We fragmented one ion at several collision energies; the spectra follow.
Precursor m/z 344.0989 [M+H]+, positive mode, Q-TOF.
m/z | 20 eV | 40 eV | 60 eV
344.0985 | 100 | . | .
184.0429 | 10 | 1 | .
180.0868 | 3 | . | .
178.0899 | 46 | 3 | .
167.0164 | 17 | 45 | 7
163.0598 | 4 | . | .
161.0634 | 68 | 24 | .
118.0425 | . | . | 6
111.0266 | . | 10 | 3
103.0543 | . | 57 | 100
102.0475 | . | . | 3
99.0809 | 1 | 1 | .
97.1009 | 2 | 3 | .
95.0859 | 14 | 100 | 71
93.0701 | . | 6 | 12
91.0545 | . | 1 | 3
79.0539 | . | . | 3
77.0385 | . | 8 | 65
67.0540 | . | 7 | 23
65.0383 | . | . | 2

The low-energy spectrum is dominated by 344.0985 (C15H22NO4S2+), the high-energy spectrum by 103.0543 (C8H7+).
Major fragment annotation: 178.0899 C7H16NO2S+; 167.0164 C8H7O2S+; 161.0634 C7H13O2S+; 111.0266 C6H7S+; 103.0543 C8H7+; 95.0859 C7H11+; 93.0701 C7H9+; 77.0385 C6H5+
From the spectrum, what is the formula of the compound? C15H21NO4S2
Structure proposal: CC(NC1CS(=O)(=O)c2ccccc21)C1CCS(=O)(=O)CC1
